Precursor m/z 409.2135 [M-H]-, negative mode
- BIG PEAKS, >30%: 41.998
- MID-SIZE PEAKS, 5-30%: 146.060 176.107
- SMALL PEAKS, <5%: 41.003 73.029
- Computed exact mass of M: 410.2206
- What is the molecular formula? C24H30N2O4
- Major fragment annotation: 41.998 CNO-
- Structural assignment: COC(=O)CCNC(=O)C(Cc1ccccc1)NC(=O)c1ccc(C(C)(C)C)cc1
- Instrument: Orbitrap ID-X
- CE: NCE 60
